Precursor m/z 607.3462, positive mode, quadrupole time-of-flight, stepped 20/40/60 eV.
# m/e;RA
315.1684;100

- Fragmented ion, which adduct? [2M+Na]+
- Formula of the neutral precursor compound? C16H24N2O3
- Best-matching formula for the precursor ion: C32H48N4NaO6+
- Assign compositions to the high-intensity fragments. 315.1684 C16H24N2NaO3+
